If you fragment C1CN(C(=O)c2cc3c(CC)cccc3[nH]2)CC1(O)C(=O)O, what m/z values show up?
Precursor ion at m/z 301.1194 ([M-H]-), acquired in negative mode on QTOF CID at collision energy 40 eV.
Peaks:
Large (over 30%): 144.0823 [C10H10N-],187.0879 [C11H11N2O-],255.1150 [C15H15N2O2-]
Medium (5 to 30%): 110.0250 [C5H4NO2-],129.0589 [C9H7N-],130.0504 [C5H8NO3-],169.0775 [C11H9N2-],199.0879 [C12H11N2O-],237.1030 [C15H13N2O-]
Small (up to 5%): 84.0449 [C4H6NO-],201.1024 [C12H13N2O-],228.1014 [C14H14NO2-]
CCS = 172.5
